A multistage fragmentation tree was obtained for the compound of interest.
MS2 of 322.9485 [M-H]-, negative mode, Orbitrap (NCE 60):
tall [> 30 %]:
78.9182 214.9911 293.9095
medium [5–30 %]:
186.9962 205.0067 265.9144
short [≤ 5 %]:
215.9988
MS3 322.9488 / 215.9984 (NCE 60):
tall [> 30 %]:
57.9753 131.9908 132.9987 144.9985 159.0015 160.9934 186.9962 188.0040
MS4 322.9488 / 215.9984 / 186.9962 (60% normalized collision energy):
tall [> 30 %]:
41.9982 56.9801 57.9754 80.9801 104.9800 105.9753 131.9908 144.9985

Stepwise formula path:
C12H8BrN2O2S-, minus C2H4Br gives C10H4N2O2S-, minus CHO gives C9H3N2OS-
Q: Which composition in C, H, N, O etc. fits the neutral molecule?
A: C12H9BrN2O2S
Q: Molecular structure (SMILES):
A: CCOc1c(Br)ccc2c1sc1nc[nH]c(=O)c12
